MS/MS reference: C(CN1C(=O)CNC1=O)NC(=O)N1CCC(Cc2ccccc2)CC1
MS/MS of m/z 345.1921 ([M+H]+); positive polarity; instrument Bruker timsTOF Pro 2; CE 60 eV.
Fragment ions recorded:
HIGH, > 30 %: m/z 91.055 [C7H7+]
MID, 5–30 %: m/z 115.055 [C9H7+],117.071 [C9H9+],131.086 [C10H11+]
LOW, ≤ 5 %: m/z 99.056 [C4H7N2O+],105.071 [C8H9+],127.052,128.062 [C10H8+],129.071 [C10H9+],176.144 [C12H18N+]
Ion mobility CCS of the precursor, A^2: 190.3
